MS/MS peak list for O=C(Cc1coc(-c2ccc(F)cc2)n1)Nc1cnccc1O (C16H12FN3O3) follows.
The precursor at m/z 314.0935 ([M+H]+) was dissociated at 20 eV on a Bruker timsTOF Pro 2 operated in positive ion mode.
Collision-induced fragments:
111.056 999
137.035 31
204.046 201 C11H7FNO2+
296.084 57 C16H11FN3O2+
314.094 118 C16H13FN3O3+
